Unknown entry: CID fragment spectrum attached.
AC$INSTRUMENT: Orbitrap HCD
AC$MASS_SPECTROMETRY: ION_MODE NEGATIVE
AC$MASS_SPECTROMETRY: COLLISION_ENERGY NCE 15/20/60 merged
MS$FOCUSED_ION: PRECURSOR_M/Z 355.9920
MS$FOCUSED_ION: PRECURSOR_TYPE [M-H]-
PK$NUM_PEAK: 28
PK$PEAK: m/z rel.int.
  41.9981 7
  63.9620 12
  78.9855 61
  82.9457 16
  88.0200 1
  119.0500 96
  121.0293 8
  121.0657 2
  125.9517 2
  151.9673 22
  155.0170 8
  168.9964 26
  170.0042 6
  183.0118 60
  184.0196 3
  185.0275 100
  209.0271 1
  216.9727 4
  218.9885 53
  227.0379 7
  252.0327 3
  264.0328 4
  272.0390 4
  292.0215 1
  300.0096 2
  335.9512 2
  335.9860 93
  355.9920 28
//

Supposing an [M-H]- ion, M works out to 355.9920 + 1.0073 = 356.9993 Da.
67 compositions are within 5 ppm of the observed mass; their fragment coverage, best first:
C12H14Cl2FNO4S -3.3 ppm, 97%
C10H10ClF2N3O5S -1.4 ppm, 92%
C11H8FN5O4S2 -2.5 ppm, 89%
C9H14Cl2N5O2PS +2.8 ppm, 82%
The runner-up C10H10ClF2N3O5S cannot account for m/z 82.9457, which C12H14Cl2FNO4S explains as CHCl2-.
Taking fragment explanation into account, C12H14Cl2FNO4S ranks highest (-3.3 ppm; RDBE 5).
MS2 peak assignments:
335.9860 C12H12Cl2NO4S-, loss of hydrogen fluoride (FH)
185.0275 C8H9O3S-, loss of C4H4Cl2FNO
183.0118 C8H7O3S-, loss of C4H6Cl2FNO
168.9964 C7H5O3S-, loss of C5H8Cl2FNO
155.0170 C7H7O2S-, loss of C5H6Cl2FNO2
151.9673 C4H4Cl2NO-, loss of C8H9FO3S
82.9457 CHCl2-, loss of C11H12FNO4S
78.9855 CH3O2S-, loss of C11H10Cl2FNO2
63.9620 O2S-, loss of C12H13Cl2FNO2
Name: Florfenicol; Formula: C12H14Cl2FNO4S; SMILES: CS(=O)(=O)c1ccc(C(O)C(CF)NC(=O)C(Cl)Cl)cc1
Q: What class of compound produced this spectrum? Benzene and substituted derivatives / Benzenesulfonyl compounds
